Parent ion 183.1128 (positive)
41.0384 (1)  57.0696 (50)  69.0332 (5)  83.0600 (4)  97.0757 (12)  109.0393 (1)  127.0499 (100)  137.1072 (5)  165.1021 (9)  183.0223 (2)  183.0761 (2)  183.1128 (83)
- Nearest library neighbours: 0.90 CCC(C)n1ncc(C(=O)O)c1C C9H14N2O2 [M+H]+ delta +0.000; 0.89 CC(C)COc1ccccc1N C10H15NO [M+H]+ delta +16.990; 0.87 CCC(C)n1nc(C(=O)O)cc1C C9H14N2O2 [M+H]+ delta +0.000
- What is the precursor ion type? [M+H]+
- Neutral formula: C9H14N2O2
- Proposed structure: Cc1c(C(=O)O)cnn1CC(C)C
- Instrument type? Orbitrap ID-X
- Collision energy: 20% (normalized)
